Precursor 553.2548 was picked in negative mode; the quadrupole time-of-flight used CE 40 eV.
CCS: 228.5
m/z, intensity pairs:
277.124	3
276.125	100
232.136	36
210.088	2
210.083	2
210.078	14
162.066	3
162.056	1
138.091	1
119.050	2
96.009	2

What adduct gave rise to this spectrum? [2M-H]-. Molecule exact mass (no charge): 277.1314. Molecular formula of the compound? C15H19NO4. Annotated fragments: 276.125 C15H18NO4-; 232.136 C14H18NO2-; 210.078 C10H12NO4-. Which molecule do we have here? 2-{3,5-dioxo-4-azatricyclo[5.2.1.0,2,6]dec-8-en-4-yl}-4-methylpentanoic acid. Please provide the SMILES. CC(C)CC(C(=O)O)N1C(=O)C2C3C=CC(C3)C2C1=O.
